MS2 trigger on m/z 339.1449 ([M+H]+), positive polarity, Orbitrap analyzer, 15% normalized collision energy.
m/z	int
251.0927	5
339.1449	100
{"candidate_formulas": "C18H18N4O3 (-0.8 ppm), C17H26Cl2F2 (-1.0 ppm), C10H22N6O5S (+1.1 ppm), C14H22F3N2O2P (+1.6 ppm), C11H18N10OS (-2.8 ppm); 27 CHNOPSFCl formulas within 5 ppm", "formula": "C18H18N4O3", "fragments": "251.0927 C14H11N4O+", "groups": "amide; alcohol; benzene ring; pyridine; pyrazole", "smiles": "Cc1nn(-c2ccccc2)c2ncc(NC(=O)C3(O)CCOC3)cc12"}
